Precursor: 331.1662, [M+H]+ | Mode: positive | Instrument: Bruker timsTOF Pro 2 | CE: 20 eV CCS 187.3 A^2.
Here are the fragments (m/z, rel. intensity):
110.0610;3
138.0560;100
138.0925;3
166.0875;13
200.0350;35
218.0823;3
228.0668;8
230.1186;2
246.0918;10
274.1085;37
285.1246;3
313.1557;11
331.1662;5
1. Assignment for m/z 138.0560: C7H8NO2+
2. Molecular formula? C18H22N2O4
3. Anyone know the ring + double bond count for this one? 9
4. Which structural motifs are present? ester; amide; benzene ring
5. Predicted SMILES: CCOC(=O)c1cccc(NC(=O)C2(C(=O)NC3CC3)CCC2)c1
